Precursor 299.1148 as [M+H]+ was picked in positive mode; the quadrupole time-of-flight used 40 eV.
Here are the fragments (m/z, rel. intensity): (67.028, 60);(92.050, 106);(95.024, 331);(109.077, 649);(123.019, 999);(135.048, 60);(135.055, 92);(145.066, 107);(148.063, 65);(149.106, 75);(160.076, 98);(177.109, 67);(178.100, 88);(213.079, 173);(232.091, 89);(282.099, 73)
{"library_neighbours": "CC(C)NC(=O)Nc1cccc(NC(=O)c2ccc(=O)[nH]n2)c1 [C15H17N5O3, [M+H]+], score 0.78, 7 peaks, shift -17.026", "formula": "C15H14N4O3", "fragments": "213.079 C11H9N4O+, 145.066 C10H9O+, 123.019 C5H3N2O2+, 109.077 C6H9N2+, 95.024 C4H3N2O+", "smiles": "C(=O)(Nc1cccc(NC(=O)c2ccc(=O)[nH]n2)c1)C1CC1"}
